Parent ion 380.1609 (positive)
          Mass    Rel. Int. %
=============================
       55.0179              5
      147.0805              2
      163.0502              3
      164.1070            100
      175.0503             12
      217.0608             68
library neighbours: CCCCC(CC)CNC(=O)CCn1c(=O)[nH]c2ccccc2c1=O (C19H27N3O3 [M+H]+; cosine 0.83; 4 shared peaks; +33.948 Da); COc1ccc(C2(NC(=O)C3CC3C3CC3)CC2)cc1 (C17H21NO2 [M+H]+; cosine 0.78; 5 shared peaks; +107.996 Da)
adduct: [M+H]+
candidate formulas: C21H21N3O4 (+1.1 ppm), C13H22F5N3O4 (+1.5 ppm), C16H22ClN7O2 (+3.4 ppm), C12H28Cl2FN5O3 (-4.5 ppm); 44 CHNOPSFCl formulas within 5 ppm
formula: C21H21N3O4
smiles: COc1cccc(C2(NC(=O)CCn3c(=O)[nH]c(=O)c4ccccc43)CC2)c1
instrument: Orbitrap ID-X
collision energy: NCE 20
